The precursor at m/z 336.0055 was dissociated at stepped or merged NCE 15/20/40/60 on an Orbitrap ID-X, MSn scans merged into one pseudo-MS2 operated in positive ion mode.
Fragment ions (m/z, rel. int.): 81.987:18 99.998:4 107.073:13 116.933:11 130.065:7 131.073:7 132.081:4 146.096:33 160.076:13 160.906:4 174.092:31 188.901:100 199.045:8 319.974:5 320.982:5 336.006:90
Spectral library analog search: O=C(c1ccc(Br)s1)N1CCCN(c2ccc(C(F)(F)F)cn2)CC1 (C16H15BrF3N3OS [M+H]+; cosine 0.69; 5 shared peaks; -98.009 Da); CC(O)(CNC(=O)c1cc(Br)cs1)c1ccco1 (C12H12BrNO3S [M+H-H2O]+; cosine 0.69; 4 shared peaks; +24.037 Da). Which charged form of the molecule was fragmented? [M+H]+. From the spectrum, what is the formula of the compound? C15H14BrNOS. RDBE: 9. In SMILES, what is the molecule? CN(C)c1ccc(C=CC(=O)c2ccc(Br)s2)cc1.
